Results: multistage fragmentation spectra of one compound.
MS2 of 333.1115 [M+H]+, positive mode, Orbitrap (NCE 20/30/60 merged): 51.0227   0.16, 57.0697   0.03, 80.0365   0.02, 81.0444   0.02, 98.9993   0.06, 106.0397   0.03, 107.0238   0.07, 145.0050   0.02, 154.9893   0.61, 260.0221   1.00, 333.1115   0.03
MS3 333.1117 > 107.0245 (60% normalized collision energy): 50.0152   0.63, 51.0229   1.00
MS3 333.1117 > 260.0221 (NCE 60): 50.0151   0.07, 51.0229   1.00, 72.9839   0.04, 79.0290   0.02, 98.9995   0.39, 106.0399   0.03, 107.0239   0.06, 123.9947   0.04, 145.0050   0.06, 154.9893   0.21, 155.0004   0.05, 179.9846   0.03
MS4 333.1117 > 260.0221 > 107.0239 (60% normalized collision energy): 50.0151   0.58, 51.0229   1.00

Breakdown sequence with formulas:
C16H18ClN4O2+ -(C11H15ClN2O)-> C5H3N2O+
C16H18ClN4O2+ -(C4H11N)-> C12H7ClN3O2+ -(C7H4ClNO)-> C5H3N2O+
Question: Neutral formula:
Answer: C16H17ClN4O2
Question: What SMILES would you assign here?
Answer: CC(C)CNC(=O)c1ccc(NC(=O)c2ccnnc2)cc1Cl
